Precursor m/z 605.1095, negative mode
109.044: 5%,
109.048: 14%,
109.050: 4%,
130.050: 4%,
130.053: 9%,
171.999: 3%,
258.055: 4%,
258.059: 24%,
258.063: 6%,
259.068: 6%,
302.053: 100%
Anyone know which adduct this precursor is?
[2M-H]-
Suggest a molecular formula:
C12H14FNO5S
Functional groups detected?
carboxylic acid, sulfonamide, benzene ring, morpholine, aryl fluoride
Annotation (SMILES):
O=C(O)C1COCCN1S(=O)(=O)Cc1cccc(F)c1
MS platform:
Bruker timsTOF Pro 2
Which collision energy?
stepped 20/40/60 eV
Collision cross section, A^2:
228.7
